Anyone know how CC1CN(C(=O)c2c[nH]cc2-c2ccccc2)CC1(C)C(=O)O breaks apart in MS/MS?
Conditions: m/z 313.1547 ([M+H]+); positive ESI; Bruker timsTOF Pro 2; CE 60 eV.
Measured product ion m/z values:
LARGE, > 30 % at m/z 115.055 142.066 [C10H8N+].
MEDIUM, 5–30 % at m/z 141.058 [C10H7N+] 170.061 [C11H8NO+].
SMALL, ≤ 5 % at m/z 89.039 [C7H5+] 98.097 [C6H12N+] 140.050 [C10H6N+].
